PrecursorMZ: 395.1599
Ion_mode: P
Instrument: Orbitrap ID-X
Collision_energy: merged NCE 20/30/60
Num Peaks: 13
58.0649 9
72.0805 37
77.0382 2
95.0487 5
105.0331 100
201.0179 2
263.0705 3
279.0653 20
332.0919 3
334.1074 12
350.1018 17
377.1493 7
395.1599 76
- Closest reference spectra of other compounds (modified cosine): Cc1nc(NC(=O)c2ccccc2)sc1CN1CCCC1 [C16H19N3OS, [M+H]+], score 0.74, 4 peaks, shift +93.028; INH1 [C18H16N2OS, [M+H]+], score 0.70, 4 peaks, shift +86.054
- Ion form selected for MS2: [M+H]+
- Candidate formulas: C22H22N2O5 (-0.6 ppm), C13H27ClF3N4O2P (+3.5 ppm), C20H27O6P (-4.8 ppm); 66 CHNOPSFCl formulas within 5 ppm
- Formula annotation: C22H22N2O5
- Top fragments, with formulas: 350.1018 C20H16NO5+; 334.1074 C20H16NO4+; 279.0653 C17H11O4+; 105.0331 C7H5O+; 72.0805 C4H10N+
- Which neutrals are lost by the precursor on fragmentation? C2H7N (dimethylamine or ethylamine) to 350.1018
- What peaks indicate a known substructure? 77.0382 = phenyl, 58.0649 = dimethyliminium
- In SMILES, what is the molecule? CN(C)CCN1C(=O)C(=O)C(=C(O)c2ccccc2)C1c1ccc2c(c1)OCO2
